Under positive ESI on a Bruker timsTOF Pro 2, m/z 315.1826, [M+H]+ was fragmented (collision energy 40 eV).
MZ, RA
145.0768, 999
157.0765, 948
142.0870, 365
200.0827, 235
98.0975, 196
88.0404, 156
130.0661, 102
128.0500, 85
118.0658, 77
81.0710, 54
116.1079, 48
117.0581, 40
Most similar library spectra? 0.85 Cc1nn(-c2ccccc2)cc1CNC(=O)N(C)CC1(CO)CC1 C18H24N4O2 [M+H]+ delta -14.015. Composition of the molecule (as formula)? C17H22N4O2. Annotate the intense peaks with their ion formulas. 200.0827 C11H10N3O+, 157.0765 C10H9N2+, 145.0768 C9H9N2+, 142.0870 C7H12NO2+, 98.0975 C6H12N+. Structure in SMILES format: c1ccccc1-n1cc(CNC(=O)N2CCCC(CO)C2)cn1.
